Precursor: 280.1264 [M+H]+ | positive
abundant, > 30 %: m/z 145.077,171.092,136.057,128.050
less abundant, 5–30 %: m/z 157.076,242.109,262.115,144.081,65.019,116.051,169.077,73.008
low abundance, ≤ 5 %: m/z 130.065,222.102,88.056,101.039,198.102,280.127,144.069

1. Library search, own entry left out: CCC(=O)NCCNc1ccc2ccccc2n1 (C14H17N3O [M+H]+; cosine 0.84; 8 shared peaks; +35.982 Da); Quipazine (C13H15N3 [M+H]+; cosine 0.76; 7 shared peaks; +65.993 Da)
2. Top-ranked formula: C14H15F2N3O
3. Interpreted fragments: 171.092 C11H11N2+; 157.076 C10H9N2+; 145.077 C9H9N2+; 136.057 C5H8F2NO+; 128.050 C9H6N+
4. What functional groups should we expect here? amide; benzene ring; pyridine
5. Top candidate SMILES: CC(F)(F)C(=O)NCCNc1ccc2ccccc2n1
6. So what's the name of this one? 2,2-difluoro-N-{2-[(quinolin-2-yl)amino]ethyl}propanamide
7. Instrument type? Bruker timsTOF Pro 2
8. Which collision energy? 40 eV
9. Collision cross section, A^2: 160.0
